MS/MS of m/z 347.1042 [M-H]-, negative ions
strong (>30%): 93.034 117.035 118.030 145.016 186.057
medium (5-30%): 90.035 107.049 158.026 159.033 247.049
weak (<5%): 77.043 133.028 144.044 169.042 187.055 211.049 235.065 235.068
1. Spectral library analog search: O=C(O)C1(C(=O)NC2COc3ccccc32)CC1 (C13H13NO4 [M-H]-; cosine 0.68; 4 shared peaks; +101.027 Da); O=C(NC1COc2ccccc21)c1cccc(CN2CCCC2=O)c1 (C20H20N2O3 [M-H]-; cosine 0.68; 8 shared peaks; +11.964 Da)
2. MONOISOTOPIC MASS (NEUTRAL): 348.1110
3. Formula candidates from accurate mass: C20H16N2O4 (+1.3 ppm), C15H17ClN6O2 (+3.8 ppm), C12H20F4N2O3S (-4.6 ppm), C8H13F5N8O2 (+9.5 ppm); 97 CHNOPSFCl formulas within 10 ppm
4. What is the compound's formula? C20H16N2O4
5. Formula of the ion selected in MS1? C20H15N2O4-
6. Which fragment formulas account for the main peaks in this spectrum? 186.057 C11H8NO2-, 159.033 C9H5NO2-, 145.016 C8H3NO2-, 118.030 C7H4NO-, 117.035 C8H5O-, 107.049 C7H7O-, 93.034 C6H5O-, 90.035 C6H4N-
7. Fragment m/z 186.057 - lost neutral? C9H7NO2
8. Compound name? 2-cyclopropyl-N-(2,3-dihydro-1-benzofuran-3-yl)-1,3-dioxo-2,3-dihydro-1H-isoindole-5-carboxamide
9. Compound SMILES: O=C(NC1COc2ccccc21)c1ccc2c(c1)C(=O)N(C1CC1)C2=O
10. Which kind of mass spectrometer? Bruker timsTOF Pro 2
11. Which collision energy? 60 eV
12. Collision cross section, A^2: 188.0
